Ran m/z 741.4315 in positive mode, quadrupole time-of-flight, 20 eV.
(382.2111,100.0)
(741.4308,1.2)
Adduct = [2M+Na]+
Formula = C20H29N3O3
